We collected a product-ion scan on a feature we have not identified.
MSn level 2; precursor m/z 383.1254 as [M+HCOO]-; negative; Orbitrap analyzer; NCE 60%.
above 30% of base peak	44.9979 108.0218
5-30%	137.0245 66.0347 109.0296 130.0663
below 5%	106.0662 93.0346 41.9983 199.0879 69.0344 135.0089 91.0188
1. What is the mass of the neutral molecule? 338.1267
2. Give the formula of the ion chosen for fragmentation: C20H19N2O6-
3. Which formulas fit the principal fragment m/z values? 137.0245 C7H5O3-; 108.0218 C6H4O2-; 44.9979 CHO2-
4. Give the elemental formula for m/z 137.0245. C7H5O3-
5. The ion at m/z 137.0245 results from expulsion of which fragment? C13H14N2O3
6. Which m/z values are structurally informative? 41.9983 = cyanate
7. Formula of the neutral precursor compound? C19H18N2O4
8. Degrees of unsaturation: 12
9. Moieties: urea; benzene ring; alkyne
10. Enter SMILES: Cc1ccccc1NC(=O)NCC#CCOc1ccc2c(c1)OCO2
